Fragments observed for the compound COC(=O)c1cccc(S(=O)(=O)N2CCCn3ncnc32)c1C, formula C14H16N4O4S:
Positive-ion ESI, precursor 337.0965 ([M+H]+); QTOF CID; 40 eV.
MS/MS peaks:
- HIGH [> 30 %]: 123.067 [C5H7N4+], 124.075
- MID [5–30 %]: 96.056 [C4H6N3+], 97.064, 109.051 [C4H5N4+]
- LOW [≤ 5 %]: 70.040 [C2H4N3+], 82.040 [C3H4N3+], 84.056 [C3H6N3+], 241.108, 337.097 [C14H17N4O4S+]
